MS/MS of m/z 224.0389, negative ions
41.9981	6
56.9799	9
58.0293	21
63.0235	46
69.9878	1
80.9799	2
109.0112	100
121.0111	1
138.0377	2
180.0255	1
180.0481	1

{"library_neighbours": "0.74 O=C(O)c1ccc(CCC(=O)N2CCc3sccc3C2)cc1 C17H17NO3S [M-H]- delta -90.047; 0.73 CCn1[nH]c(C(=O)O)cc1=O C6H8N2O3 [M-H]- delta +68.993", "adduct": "[M-H]-", "formula": "C10H11NO3S", "precursor_ion": "C10H10NO3S-", "smiles": "CC(=O)N1CCc2sc(C(=O)O)cc2C1", "instrument": "Orbitrap ID-X", "collision_energy": "60% (normalized)"}
